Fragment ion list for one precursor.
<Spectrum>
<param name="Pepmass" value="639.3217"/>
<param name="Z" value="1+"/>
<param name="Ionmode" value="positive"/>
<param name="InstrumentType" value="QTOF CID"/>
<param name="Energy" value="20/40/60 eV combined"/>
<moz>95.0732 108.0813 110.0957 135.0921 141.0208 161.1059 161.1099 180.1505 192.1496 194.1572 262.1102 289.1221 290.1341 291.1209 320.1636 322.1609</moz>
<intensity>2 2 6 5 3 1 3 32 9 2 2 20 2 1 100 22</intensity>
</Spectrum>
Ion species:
[2M+H]+
So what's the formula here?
C16H22ClN5
Translate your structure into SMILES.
CN1CCCC(CNc2ccc(Cl)cn2)C1c1cncn1C
Name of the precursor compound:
5-chloro-N-{[(2R,3S)-1-methyl-2-(1-methyl-1H-imidazol-5-yl)piperidin-3-yl]methyl}pyridin-2-amine
